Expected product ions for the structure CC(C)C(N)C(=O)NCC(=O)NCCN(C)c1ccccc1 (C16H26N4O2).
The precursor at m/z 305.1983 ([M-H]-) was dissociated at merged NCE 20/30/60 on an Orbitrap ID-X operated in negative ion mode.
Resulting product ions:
abundant: [106.0657 / 305.1981]
less abundant: [99.0559 / 129.1029 / 155.0821 / 198.1243 / 206.1293]
low abundance: [41.9981 / 125.0714 / 127.0872 / 172.1086]
